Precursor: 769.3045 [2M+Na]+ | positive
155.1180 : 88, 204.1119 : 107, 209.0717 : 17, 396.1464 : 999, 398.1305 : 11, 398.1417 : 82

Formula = C18H23N5O2S
Smiles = Cc1ccc(NC(=O)c2nnc(CN3CCCC3C(=O)N(C)C)s2)cc1
Name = 5-{[2-(dimethylcarbamoyl)pyrrolidin-1-yl]methyl}-N-(4-methylphenyl)-1,3,4-thiadiazole-2-carboxamide
Instrument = Bruker timsTOF Pro 2
Collision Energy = 60 eV
Ccs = 274.4
